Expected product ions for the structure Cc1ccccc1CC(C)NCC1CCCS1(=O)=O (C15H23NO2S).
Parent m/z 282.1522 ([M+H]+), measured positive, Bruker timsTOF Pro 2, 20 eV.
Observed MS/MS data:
above 30% of base peak | 105.071 [C8H9+], 133.102 [C10H13+], 150.059 [C5H12NO2S+], 282.153 [C15H24NO2S+]
